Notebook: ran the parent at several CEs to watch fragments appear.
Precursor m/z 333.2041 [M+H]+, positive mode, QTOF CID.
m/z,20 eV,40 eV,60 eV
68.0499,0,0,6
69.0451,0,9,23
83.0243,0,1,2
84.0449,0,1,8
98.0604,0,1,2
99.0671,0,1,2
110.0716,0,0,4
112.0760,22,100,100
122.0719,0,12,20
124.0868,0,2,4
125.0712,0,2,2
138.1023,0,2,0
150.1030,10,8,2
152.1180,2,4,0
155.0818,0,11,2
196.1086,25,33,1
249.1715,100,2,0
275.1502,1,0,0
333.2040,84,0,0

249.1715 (C13H21N4O+) is most intense at low collision energy but is overtaken by 112.0760 (C6H10NO+) at high collision energy.
Q: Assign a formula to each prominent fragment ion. 249.1715 C13H21N4O+, 196.1086 C9H14N3O2+, 155.0818 C7H11N2O2+, 122.0719 C6H8N3+, 112.0760 C6H10NO+, 69.0451 C3H5N2+
Give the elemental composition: C16H24N6O2
Which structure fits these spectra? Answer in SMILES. Cc1noc(C2C(C)OCCN2Cc2nnc(C3CCC3)n2C)n1
